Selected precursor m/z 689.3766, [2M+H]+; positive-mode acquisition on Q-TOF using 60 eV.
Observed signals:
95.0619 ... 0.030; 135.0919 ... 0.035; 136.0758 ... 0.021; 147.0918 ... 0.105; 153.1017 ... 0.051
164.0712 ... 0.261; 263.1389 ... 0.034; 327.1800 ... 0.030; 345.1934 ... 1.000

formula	C18H24N4O3
groups	amide; alcohol; pyridine; pyrrolidine; pyrazole
smiles	CC(C)c1cc(C(=O)N2CC(CO)C(c3cnn(C)c3)C2)cc(O)n1
